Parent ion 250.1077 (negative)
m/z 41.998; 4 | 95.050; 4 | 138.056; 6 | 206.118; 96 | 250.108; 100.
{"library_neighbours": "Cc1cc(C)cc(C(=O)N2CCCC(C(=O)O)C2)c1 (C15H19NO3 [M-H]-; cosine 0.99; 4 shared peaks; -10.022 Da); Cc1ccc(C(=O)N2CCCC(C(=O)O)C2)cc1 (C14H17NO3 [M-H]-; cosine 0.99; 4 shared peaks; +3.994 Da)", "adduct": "[M-H]-", "formula": "C13H17NO4", "fragments": "206.118 C12H16NO2-, 138.056 C7H8NO2-, 95.050 C6H7O-", "neutral_losses": "CO2 (carbon dioxide) to 206.118", "smiles": "Cc1cc(C)c(C(=O)N2CCC(C)(C(=O)O)C2)o1", "name": "1-(3,5-dimethylfuran-2-carbonyl)-3-methylpyrrolidine-3-carboxylic acid", "instrument": "Orbitrap ID-X", "collision_energy": "20% (normalized)"}
